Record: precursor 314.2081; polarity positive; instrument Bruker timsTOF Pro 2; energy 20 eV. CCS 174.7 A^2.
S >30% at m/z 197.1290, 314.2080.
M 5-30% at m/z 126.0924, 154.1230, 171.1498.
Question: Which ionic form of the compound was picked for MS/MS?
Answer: [M+H]+
Question: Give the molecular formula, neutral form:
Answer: C15H27N3O4
Question: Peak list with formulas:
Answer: 197.1290 C10H17N2O2+; 171.1498 C9H19N2O+; 154.1230 C9H16NO+; 126.0924 C7H12NO+
Question: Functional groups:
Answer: amide, urea, piperidine
Question: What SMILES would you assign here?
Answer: CN(C)C(=O)CC1CCN(C(=O)NCC2COCCO2)CC1
